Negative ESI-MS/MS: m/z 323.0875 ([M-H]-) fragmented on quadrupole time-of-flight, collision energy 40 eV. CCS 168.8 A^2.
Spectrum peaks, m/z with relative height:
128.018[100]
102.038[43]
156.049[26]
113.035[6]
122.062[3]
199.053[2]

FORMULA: C15H17FN2O3S
RDBE: 8
GROUPS: amide; phenol; benzene ring; thiazole; aryl fluoride
SMILES: Cc1c(C)sc(=O)n1CCC(=O)NCc1ccc(O)c(F)c1
NAME: 3-(4,5-dimethyl-2-oxo-2,3-dihydro-1,3-thiazol-3-yl)-N-[(3-fluoro-4-hydroxyphenyl)methyl]propanamide
